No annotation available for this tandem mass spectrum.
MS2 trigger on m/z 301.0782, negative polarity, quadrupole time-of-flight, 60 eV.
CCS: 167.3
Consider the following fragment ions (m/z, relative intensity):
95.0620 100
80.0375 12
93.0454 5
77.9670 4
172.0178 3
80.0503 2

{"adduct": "[M-H]-", "formula": "C11H15FN4O3S", "smiles": "Cc1c(S(=O)(=O)Nc2cc(C(C)(C)F)on2)cnn1C"}
